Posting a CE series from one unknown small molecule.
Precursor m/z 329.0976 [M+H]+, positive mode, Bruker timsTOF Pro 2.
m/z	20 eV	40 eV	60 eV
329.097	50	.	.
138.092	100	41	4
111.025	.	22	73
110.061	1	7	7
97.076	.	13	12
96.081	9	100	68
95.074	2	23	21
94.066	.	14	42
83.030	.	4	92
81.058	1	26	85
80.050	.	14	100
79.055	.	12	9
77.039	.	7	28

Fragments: 111.025 C6H4FO+, 96.081 C6H10N+, 95.074 C6H9N+, 83.030 C5H4F+, 81.058 C5H7N+
Formula: C14H17FN2O4S
Smiles: Cc1noc(C)c1CC(C)NS(=O)(=O)c1cc(O)cc(F)c1
